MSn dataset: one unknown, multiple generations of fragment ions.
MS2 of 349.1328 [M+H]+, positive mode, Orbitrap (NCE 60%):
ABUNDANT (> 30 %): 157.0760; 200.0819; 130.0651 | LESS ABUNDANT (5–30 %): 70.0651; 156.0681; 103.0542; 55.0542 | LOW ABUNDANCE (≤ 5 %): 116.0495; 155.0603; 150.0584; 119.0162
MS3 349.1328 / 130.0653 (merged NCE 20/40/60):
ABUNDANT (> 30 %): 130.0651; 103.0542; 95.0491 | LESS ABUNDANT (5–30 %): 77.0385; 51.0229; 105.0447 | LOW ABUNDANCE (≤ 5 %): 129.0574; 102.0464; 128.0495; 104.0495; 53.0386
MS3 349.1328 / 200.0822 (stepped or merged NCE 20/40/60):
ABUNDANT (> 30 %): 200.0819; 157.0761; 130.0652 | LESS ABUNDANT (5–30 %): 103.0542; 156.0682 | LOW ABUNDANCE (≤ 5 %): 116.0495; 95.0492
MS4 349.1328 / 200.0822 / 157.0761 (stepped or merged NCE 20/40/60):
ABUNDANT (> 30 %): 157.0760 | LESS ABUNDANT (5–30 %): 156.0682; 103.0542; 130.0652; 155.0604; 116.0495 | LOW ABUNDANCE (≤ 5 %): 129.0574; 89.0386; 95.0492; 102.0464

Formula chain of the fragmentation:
C16H21N4O3S+, minus C5H11NO2S gives C11H10N3O+, minus CHNO gives C10H9N2+
From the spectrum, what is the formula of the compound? C16H20N4O3S
Top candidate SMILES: CN(C(=O)NCc1ccccc1-n1ccnc1)C1CCS(=O)(=O)C1
